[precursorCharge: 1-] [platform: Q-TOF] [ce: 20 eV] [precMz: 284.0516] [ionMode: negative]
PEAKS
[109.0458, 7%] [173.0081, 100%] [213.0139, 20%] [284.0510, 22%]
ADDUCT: [M-H]-
NEUTRAL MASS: 285.0583
FORMULA: C11H12FN3O3S
PRECURSOR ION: C11H11FN3O3S-
FRAGMENTS: 173.0081 C7H6FO2S-; 109.0458 C7H6F-
RDBE: 7
SMILES: CCc1nc(NS(=O)(=O)c2cc(C)cc(F)c2)no1
